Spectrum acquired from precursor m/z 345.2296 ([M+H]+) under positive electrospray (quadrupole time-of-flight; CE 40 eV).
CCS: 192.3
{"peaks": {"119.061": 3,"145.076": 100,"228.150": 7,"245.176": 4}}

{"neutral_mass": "344.2212", "candidate_formulas": "C19H28N4O2 (+3.2 ppm), C19H36OS2 (+4.5 ppm), C16H32N4O2S (-6.6 ppm), C14H26F2N8 (-7.3 ppm); 21 CHNOPSFCl formulas within 10 ppm", "formula": "C19H28N4O2", "smiles": "Cc1ccc2nc(CN3CCC(NC(=O)OC(C)(C)C)CC3)cn2c1"}
